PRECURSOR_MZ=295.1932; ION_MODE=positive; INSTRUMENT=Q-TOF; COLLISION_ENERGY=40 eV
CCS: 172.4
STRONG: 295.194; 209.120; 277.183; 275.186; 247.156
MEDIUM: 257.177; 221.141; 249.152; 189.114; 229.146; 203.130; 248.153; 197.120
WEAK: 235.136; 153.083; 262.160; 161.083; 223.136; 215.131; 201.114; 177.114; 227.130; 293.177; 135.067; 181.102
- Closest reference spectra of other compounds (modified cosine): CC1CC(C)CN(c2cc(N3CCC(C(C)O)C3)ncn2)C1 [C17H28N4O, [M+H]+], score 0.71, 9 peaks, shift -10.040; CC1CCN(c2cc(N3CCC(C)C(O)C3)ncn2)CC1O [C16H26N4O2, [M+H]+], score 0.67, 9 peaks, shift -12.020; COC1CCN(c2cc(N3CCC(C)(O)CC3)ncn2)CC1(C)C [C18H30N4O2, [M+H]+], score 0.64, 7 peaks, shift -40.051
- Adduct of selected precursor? [M+H]+
- Formula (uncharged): C15H23FN4O
- Identify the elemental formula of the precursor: C15H24FN4O+
- Major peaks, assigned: 277.183 C15H22FN4+, 275.186 C15H23N4O+, 209.120 C10H14FN4+
- Structure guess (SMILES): CC(O)C1CCN(c2cc(N3CCCC(F)C3)ncn2)C1
- What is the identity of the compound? 1-{1-[6-(3-fluoropiperidin-1-yl)pyrimidin-4-yl]pyrrolidin-3-yl}ethan-1-ol
